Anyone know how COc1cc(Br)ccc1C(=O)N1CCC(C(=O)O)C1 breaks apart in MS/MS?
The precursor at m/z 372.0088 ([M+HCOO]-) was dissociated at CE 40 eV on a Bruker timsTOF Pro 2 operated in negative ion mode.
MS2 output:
DOMINANT (>30%)	78.9185 [Br-]
INTERMEDIATE (5-30%)	184.9603 [C7H6BrO-] 213.9505 [C7H5BrNO2-] 282.0144 [C12H13BrNO2-] 326.0021 [C13H13BrNO4-]
